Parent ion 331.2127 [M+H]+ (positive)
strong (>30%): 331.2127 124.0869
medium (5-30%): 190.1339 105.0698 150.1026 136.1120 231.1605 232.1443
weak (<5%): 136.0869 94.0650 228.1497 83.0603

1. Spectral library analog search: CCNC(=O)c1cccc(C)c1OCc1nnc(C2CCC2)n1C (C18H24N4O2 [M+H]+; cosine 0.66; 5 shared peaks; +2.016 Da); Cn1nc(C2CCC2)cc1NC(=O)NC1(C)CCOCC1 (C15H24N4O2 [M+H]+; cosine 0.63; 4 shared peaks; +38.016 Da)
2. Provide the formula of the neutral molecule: C18H26N4O2
3. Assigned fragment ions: 190.1339 C11H16N3+; 124.0869 C6H10N3+; 105.0698 C8H9+
4. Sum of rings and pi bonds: 8
5. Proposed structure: n1c(N2C3CCC2CC2(C3)CN(C)C(=O)C(C)O2)cc(C)nc1C
6. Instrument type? Orbitrap ID-X
7. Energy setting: NCE 60
